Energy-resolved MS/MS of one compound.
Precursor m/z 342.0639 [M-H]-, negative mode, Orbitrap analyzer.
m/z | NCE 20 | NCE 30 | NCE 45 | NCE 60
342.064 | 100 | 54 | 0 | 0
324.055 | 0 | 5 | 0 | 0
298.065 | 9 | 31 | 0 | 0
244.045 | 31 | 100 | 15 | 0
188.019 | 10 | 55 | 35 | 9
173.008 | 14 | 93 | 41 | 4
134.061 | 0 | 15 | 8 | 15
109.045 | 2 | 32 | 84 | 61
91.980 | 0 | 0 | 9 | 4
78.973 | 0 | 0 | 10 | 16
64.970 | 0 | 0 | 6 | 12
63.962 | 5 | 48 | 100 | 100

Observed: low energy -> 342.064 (C15H17FNO3S2-) base peak; high energy -> 63.962 (O2S-) base peak.
Assign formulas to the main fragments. 244.045 C10H11FNO3S-, 188.019 C7H7FNO2S-, 173.008 C7H6FO2S-, 64.970 HO2S-, 63.962 O2S-
Assigned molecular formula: C15H18FNO3S2
Elucidated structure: c1cc(F)cc(CS(=O)(=O)NCC(C)(O)Cc2ccsc2)c1
